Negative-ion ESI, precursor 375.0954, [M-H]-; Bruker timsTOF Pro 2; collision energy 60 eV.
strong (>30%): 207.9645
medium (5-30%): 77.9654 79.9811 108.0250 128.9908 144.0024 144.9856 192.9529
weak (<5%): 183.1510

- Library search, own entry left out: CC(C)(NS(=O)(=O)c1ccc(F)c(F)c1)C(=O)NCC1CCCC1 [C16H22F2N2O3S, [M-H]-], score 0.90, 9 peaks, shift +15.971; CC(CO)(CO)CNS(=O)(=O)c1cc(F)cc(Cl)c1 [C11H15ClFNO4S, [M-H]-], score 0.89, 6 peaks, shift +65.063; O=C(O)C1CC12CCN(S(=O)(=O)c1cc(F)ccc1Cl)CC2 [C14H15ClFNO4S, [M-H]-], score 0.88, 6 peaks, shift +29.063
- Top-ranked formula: C16H22ClFN2O3S
- What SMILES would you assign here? CC(C)(NS(=O)(=O)c1ccc(F)c(Cl)c1)C(=O)NCC1CCCC1
